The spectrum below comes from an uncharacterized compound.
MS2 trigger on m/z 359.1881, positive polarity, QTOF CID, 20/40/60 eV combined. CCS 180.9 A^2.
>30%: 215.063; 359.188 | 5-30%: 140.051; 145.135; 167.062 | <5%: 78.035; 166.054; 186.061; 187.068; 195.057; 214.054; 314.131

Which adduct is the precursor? [M+H]+
What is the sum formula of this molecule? C19H23FN4O2
Molecule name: 3-{2-[(dimethylamino)methyl]morpholine-4-carbonyl}-N-(2-fluorophenyl)pyridin-2-amine
Please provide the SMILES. CN(C)CC1CN(C(=O)c2cccnc2Nc2ccccc2F)CCO1
